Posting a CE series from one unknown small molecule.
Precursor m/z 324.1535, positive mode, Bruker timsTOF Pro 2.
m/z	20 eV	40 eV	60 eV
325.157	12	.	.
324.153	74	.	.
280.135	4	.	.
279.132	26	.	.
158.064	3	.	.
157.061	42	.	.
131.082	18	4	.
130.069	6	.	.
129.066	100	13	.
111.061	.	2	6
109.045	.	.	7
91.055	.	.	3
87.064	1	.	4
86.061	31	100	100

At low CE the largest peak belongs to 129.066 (C5H9N2O2+); by high CE, 86.061 (C4H8NO+) is largest.
ADDUCT: [M+H]+
FRAGMENTS: 279.132 C12H18F3N2O2+; 157.061 C6H9N2O3+; 131.082 C5H11N2O2+; 129.066 C5H9N2O2+; 86.061 C4H8NO+
FORMULA: C13H20F3N3O3
SMILES: NC(=O)C1CN(C(=O)NC(C2CCCC2)C(F)(F)F)CCO1
